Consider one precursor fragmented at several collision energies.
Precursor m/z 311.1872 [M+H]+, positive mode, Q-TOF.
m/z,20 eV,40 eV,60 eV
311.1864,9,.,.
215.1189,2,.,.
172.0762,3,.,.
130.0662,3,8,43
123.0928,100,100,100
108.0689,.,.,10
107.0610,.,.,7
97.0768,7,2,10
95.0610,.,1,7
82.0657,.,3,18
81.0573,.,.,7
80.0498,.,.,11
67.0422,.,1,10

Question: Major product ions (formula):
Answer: 130.0662 C9H8N+, 123.0928 C7H11N2+, 82.0657 C5H8N+, 80.0498 C5H6N+, 67.0422 C4H5N+
Question: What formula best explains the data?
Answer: C18H22N4O
Question: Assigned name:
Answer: N-[1-(1,5-dimethyl-1H-pyrazol-4-yl)ethyl]-3-(1H-indol-3-yl)propanamide
Question: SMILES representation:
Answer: Cc1c(C(C)NC(=O)CCc2c[nH]c3ccccc23)cnn1C
